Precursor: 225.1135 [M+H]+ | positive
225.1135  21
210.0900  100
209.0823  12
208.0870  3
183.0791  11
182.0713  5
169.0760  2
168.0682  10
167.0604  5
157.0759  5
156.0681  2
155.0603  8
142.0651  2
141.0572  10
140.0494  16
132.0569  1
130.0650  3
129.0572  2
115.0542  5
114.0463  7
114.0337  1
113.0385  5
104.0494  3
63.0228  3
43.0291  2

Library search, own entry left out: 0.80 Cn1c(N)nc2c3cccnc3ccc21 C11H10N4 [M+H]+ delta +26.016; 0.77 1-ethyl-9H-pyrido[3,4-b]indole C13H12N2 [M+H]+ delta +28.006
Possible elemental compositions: C13H12N4 (+0.1 ppm), C9H17FO5 (+1.0 ppm), C10H21FS2 (-2.9 ppm), C10H13FN4O (-5.0 ppm)
Formula: C13H12N4
Which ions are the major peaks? 210.0900 C12H10N4+; 209.0823 C12H9N4+; 208.0870 C13H10N3+
Neutral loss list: CH3 (a methyl radical) to 210.0900; H3N (ammonia) to 208.0870
What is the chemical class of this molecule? Organoheterocyclic compounds > Imidazopyridines
Proposed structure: Cn1c(N)nc2ncc(-c3ccccc3)cc21
Known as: PhIP
Which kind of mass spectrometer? Orbitrap ID-X, MSn scans merged into one pseudo-MS2
Energy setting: NCE 20/40/60 merged
